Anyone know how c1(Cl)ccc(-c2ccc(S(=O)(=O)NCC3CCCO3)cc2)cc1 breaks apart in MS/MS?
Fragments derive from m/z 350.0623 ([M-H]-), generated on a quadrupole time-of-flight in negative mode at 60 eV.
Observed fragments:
peaks <- data.frame(MZ = c(63.9616, 64.9702, 164.0433, 187.0322, 200.0323, 202.0371, 202.0425, 202.0482, 203.0268, 250.9885, 250.9947, 266.0010),
  ab = c(25, 46, 9, 100, 4, 4, 27, 23, 85, 5, 4, 4),
  ann = c("O2S-", "HO2S-", NA, "C12H8Cl-", NA, NA, NA, NA, NA, NA, "C12H8ClO2S-", NA))
